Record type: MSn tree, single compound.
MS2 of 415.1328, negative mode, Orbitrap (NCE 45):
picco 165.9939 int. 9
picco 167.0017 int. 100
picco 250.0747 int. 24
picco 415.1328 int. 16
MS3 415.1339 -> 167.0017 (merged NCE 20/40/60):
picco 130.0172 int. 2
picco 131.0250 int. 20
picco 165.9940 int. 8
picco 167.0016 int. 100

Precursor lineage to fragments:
C21H21ClFN4O2- -(C14H17FN2O)-> C7H4ClN2O-
What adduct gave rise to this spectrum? [M-H]-. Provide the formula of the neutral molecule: C21H22ClFN4O2. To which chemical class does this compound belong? Benzenoids > Benzene and substituted derivatives > Benzoic acids and derivatives. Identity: Halopemide. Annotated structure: O=C(NCCN1CCC(n2c(=O)[nH]c3cc(Cl)ccc32)CC1)c1ccc(F)cc1.
